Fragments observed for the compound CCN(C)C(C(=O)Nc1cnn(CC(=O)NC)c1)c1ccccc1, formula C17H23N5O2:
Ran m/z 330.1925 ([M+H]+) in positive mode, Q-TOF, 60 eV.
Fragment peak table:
# major
91.0547 [C7H7+],94.0407 [C4H4N3+],120.0815 [C8H10N+],130.0657 [C9H8N+],148.1127 [C10H14N+],157.0765 [C10H9N2+],184.0875 [C11H10N3+]
# moderate
103.0546 [C8H7+],115.0550 [C9H7+],116.0509 [C8H6N+],118.0658 [C8H8N+],129.0572 [C9H7N+],140.0501 [C10H6N+],143.0659,155.0607 [C10H7N2+],156.0686 [C10H8N2+],165.0779 [C7H9N4O+],170.0727 [C10H8N3+],172.0875 [C10H10N3+],183.0782
Ion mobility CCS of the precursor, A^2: 174.3
